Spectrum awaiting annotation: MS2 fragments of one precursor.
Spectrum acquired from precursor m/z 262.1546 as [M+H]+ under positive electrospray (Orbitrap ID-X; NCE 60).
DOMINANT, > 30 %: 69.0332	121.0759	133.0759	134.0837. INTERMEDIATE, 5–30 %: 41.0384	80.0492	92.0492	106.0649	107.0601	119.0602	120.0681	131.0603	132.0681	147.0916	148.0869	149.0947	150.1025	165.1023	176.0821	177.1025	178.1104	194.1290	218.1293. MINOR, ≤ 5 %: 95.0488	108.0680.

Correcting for [M+H]+, the parent compound comes out at 262.1546 - 1.0073 = 261.1473 Da.
Formula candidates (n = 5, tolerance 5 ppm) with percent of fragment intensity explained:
C14H19N3O2 -1.5 ppm, 100%
C9H20ClN7 +1.7 ppm, 15%
C7H19N9S -4.2 ppm, 26%
C7H16FN9O +4.4 ppm, 90%
Highest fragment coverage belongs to C14H19N3O2, which deviates by -1.5 ppm and has RDBE 7.
Fragments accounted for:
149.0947 C8H11N3+, loss of C6H9O2
148.0869 C8H10N3+, loss of C6H10O2
134.0837 C8H10N2+, loss of C6H10NO2
133.0759 C8H9N2+, loss of C6H11NO2
132.0681 C8H8N2+, loss of C6H12NO2
121.0759 C7H9N2+, loss of C7H11NO2
107.0601 C6H7N2+, loss of C8H13NO2
92.0492 C6H6N+, loss of C8H14N2O2
69.0332 C4H5O+, loss of C10H15N3O
Taken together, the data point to c1(N2CCOCC2)cc(CNC(=O)C2CC2)ccn1 (C14H19N3O2).
